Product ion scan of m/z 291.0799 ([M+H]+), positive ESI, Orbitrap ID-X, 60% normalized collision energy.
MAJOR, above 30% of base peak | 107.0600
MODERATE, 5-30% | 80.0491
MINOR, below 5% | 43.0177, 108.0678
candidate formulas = C14H14N2O3S (+0.4 ppm), C9H21Cl2N2O2P (+2.9 ppm), C9H9F3N6O2 (-4.4 ppm), C8H17Cl2FN4O2 (+4.7 ppm); 27 CHNOPSFCl formulas within 5 ppm
formula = C14H14N2O3S
fragments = 108.0678 C6H8N2+; 107.0600 C6H7N2+
smiles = CC(=O)Nc1ccc(NS(=O)(=O)c2ccccc2)cc1
name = N-{4-[(phenylsulfonyl)amino]phenyl}acetamide
